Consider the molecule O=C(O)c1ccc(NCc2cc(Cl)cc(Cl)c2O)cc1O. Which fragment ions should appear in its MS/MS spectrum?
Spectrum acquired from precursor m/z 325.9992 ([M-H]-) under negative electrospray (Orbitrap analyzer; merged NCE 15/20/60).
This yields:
* 65.998 (rel. 3)
* 66.035 (rel. 3)
* 67.019 (rel. 3)
* 90.035 (rel. 2) C6H4N-
* 108.045 (rel. 64) C6H6NO-
* 134.025 (rel. 4) C7H4NO2-
* 152.035 (rel. 100) C7H6NO3-
* 325.998 (rel. 7) C14H10Cl2NO4-
